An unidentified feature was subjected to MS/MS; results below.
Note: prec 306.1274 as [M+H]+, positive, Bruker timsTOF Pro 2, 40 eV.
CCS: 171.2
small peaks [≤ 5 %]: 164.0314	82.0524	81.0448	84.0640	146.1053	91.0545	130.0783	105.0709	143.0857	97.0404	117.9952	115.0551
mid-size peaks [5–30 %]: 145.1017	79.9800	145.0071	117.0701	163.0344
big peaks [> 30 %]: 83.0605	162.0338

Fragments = 145.1017 C11H13+; 145.0071 C4H5N2O2S+; 117.0701 C9H9+; 83.0605 C4H7N2+; 79.9800 H2NO2S+
Formula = C15H19N3O2S
Name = N-(3,3-dimethyl-2,3-dihydro-1H-inden-1-yl)-1-methyl-1H-pyrazole-4-sulfonamide
Smiles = Cn1cc(S(=O)(=O)NC2CC(C)(C)c3ccccc32)cn1
